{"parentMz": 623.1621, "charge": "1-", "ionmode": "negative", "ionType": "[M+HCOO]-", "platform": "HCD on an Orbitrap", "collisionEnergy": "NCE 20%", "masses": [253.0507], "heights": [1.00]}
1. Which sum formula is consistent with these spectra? C27H30O14
2. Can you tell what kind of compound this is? Flavonoids
3. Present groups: phenol; alcohol; glycoside; benzene ring
4. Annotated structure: O=c1cc(-c2ccccc2)oc2cc(OC3OC(COC4OC(CO)C(O)C(O)C4O)C(O)C(O)C3O)cc(O)c12
5. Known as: Chrysin 7-O-beta-gentiobioside
6. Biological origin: Spartium junceum
